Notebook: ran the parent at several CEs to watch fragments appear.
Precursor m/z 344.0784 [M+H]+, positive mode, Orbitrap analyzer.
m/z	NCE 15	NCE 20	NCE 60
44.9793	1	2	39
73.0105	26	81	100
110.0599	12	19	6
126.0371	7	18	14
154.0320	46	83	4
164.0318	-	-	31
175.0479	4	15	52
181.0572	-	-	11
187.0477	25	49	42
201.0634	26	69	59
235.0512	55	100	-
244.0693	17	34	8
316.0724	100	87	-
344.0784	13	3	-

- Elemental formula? C13H12F3N5OS
- Candidate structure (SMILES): Cc1nnsc1C(=O)NC1CN(c2cc(C(F)(F)F)ccn2)C1
